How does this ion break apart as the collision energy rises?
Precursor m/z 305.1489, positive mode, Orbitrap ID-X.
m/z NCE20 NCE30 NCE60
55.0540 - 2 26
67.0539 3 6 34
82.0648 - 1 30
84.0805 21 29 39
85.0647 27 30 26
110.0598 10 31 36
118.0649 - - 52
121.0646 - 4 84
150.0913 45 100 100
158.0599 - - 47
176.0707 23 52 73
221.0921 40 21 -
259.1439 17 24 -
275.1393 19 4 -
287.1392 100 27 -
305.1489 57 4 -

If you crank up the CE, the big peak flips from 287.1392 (C16H19N2O3+) to 150.0913 (C9H12NO+).
Which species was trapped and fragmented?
[M+H]+
For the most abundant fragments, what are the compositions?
287.1392 C16H19N2O3+, 275.1393 C15H19N2O3+, 259.1439 C15H19N2O2+, 221.0921 C11H13N2O3+, 176.0707 C10H10NO2+, 158.0599 C10H8NO+, 150.0913 C9H12NO+, 121.0646 C8H9O+
Top-ranked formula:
C16H20N2O4
Give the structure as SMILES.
COc1cccc(CC2NC(=O)N(C3CCOC3C)C2=O)c1
